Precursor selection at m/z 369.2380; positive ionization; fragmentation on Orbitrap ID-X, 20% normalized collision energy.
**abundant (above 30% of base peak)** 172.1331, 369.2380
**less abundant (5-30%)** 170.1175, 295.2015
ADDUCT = [M+H]+
NEUTRAL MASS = 368.2311
FORMULA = C19H32N2O5
PRECURSOR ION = C19H33N2O5+
CLASS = Carboxylic acids and derivatives / Amino acids, peptides, and analogues
SMILES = CCCC(NC(C)C(=O)N1C(C(=O)O)CC2CCCCC21)C(=O)OCC
NAME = Perindopril
